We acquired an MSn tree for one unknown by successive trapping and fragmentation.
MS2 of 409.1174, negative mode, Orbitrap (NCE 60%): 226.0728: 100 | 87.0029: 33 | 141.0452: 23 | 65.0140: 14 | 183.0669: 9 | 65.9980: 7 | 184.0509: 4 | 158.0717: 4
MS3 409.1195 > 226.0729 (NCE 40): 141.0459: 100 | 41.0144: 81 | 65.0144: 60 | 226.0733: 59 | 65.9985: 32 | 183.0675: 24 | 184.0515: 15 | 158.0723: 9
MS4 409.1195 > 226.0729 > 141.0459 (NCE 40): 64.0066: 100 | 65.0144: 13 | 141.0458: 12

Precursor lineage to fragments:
C20H18ClN6O2- -(C9H10ClNO)-> C11H8N5O-
Selected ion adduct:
[M+Cl]-
Give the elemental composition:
C20H18N6O2
Molecular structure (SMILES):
NC(=O)CC(Nc1nc2c(cnn2-c2ccccc2)c(=O)[nH]1)c1ccccc1
